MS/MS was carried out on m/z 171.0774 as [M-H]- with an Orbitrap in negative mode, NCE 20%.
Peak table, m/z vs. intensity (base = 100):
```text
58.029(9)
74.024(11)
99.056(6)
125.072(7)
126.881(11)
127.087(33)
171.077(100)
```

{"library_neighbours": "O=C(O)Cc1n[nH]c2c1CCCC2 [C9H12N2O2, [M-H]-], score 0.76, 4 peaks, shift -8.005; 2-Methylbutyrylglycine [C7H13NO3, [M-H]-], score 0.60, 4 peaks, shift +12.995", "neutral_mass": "172.0848", "formula": "C7H12N2O3", "diagnostic_ions": "74.024 = glycinate", "rdbe": "3", "class": "Amino acids, peptides, and analogues", "np_class": "Amino acids and Peptides > Small peptides > Dipeptides", "groups": "carboxylic acid, amide, secondary amine, pyrrolidine", "smiles": "OC(=O)CNC(=O)C1CCCN1", "name": "H-pro-gly-oh"}
